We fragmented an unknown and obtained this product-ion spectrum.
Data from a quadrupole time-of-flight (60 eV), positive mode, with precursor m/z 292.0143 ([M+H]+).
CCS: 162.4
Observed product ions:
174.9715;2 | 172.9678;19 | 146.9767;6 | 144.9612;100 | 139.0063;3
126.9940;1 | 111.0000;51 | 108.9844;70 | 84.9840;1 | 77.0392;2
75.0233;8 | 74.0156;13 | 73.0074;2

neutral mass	291.0065
precursor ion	C11H12Cl2NO4+
fragments	146.9767 C6H5Cl2+; 144.9612 C6H3Cl2+; 111.0000 C6H4Cl+; 108.9844 C6H2Cl+; 75.0233 C6H3+; 74.0156 C6H2+
diagnostic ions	77.0392 = phenyl
formula	C11H11Cl2NO4
rdbe	6
groups	carboxylic acid; amide; benzene ring; aryl chloride
smiles	CC(NC(=O)COc1ccc(Cl)cc1Cl)C(=O)O
name	2-[2-(2,4-dichlorophenoxy)acetamido]propanoic acid
